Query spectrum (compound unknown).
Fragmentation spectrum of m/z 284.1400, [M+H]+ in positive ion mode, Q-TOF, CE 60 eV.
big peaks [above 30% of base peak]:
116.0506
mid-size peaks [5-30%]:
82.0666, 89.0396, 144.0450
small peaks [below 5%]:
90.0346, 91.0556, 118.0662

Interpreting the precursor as [M+H]+ gives M = 284.1400 - 1.0073, i.e. 283.1327 Da.
Mass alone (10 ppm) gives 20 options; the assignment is C16H17N3O2, error +2.3 ppm, RDBE 10.
Peak-by-peak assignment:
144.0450 C9H6NO+, loss of C7H12N2O
118.0662 C8H8N+, loss of C8H10N2O2
116.0506 C8H6N+, loss of C8H12N2O2
82.0666 C5H8N+, loss of C11H10N2O2
Portions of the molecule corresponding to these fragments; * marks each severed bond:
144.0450 *C(=O)c1cccc2[nH]ccc12
118.0662 *c1cccc2[nH]ccc12
116.0506 *c1cccc2[nH]ccc12
Identified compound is N-[2-(3,5-dimethyl-1,2-oxazol-4-yl)ethyl]-1H-indole-4-carboxamide; C16H17N3O2; Cc1noc(C)c1CCNC(=O)c1cccc2[nH]ccc12
